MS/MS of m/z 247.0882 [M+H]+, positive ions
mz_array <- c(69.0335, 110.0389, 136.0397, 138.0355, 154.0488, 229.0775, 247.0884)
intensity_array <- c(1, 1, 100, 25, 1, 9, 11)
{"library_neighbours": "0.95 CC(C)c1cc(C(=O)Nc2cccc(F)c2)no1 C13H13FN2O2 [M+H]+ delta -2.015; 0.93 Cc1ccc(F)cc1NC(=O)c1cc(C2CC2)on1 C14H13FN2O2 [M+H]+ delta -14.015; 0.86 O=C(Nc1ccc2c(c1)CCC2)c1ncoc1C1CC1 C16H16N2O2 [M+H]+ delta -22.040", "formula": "C13H11FN2O2", "neutral_losses": "H2O (water) to 229.0775", "rdbe": "9", "smiles": "O=C(Nc1cccc(F)c1)c1cc(C2CC2)on1", "instrument": "Bruker timsTOF Pro 2", "collision_energy": "20 eV", "ccs": "154.8"}
